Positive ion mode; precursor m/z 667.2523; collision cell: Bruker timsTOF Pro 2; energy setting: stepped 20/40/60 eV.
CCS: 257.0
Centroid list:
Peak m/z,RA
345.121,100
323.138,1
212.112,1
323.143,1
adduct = [2M+Na]+
formula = C19H18N2O3
precursor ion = C38H36N4NaO6+
fragments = 345.121 C19H18N2NaO3+
